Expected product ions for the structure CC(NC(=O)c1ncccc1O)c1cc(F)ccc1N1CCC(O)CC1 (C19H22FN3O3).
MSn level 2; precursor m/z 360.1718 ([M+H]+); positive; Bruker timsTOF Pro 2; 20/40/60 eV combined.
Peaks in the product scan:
135.0491	7	C8H6FN+
136.0565	6	C8H7FN+
148.0567	11	C9H7FN+
149.0642	7	C9H8FN+
150.0721	16	C9H9FN+
162.0723	16	C10H9FN+
163.0798	10	C10H10FN+
165.0669	10
178.1035	30	C11H13FN+
204.1192	63	C13H15FN+
222.1300	100	C13H17FNO+
360.1723	56	C19H23FN3O3+
CCS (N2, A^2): 184.7
